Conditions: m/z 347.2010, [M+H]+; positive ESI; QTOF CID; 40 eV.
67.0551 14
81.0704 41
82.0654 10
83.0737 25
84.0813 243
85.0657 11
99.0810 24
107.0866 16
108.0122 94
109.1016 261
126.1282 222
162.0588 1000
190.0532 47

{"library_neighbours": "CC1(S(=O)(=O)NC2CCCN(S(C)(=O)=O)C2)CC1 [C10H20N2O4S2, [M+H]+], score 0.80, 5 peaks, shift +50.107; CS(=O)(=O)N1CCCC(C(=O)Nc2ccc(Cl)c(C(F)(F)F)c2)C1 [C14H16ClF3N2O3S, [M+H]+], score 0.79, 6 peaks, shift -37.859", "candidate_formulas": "C24H26O2 (+1.3 ppm), C16H30N2O4S (+3.2 ppm), C17H23FN6O (+5.7 ppm), C13H26N6O5 (-7.9 ppm); 36 CHNOPSFCl formulas within 10 ppm", "formula": "C16H30N2O4S", "fragments": "190.0532 C7H12NO3S+, 162.0588 C6H12NO2S+, 126.1282 C8H16N+, 109.1016 C8H13+, 108.0122 C2H6NO2S+, 84.0813 C5H10N+, 81.0704 C6H9+", "rdbe": "3", "smiles": "CCC1(CC)C(NC(=O)C2CCCN(S(C)(=O)=O)C2)CC1OC"}
